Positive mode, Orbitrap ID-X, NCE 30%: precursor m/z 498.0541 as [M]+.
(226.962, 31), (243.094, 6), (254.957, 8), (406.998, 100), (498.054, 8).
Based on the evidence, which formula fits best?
C24H21ClN3OS3+
Functional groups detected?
aniline nitrogen; thioether; benzene ring; thiazole; aryl chloride
Top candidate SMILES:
CCn1c(=Cc2scc[n+]2Cc2ccccc2)sc(=C2Sc3cc(Cl)ccc3N2C)c1=O
